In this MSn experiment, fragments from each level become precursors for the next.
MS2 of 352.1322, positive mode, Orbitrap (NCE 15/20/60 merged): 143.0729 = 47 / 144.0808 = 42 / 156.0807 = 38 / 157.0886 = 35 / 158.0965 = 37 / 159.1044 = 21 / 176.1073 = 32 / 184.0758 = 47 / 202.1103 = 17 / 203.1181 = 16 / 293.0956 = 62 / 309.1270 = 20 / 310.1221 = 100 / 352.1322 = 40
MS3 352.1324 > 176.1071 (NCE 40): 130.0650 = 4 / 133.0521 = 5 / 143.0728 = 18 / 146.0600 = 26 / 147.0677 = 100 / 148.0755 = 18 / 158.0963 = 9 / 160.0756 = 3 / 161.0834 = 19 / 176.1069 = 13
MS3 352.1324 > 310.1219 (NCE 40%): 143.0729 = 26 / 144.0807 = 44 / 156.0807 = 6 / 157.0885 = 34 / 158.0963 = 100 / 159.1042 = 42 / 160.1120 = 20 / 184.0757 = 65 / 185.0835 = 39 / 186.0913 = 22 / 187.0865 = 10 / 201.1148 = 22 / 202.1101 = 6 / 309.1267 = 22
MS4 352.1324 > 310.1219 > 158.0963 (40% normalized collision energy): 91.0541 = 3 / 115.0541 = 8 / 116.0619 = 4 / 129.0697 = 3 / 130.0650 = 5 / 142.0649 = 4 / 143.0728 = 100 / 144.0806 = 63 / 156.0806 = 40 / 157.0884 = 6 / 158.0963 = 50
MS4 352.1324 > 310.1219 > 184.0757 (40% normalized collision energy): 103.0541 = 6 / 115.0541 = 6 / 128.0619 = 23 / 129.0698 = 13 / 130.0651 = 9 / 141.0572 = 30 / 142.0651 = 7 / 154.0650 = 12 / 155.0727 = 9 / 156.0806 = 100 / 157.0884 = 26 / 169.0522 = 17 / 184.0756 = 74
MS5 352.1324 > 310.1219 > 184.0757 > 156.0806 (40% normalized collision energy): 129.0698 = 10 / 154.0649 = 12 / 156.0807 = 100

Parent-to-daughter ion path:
C16H22N3O4S+ -(C2H2O)-> C14H20N3O3S+ -(C3H8N2O3S)-> C11H12N+
C16H22N3O4S+ -(C2H2O)-> C14H20N3O3S+ -(C2H10N2O2S)-> C12H10NO+ -(CO)-> C11H10N+
Adduct	[M+H]+
Formula	C16H21N3O4S
Smiles	c1(C)ccc(-c2c(CC)noc2NC(C)=O)cc1S(=O)(=O)NCC
Name	N-{3-ETHYL-4-[3-(ETHYLSULFAMOYL)-4-METHYLPHENYL]-1,2-OXAZOL-5-YL}ACETAMIDE
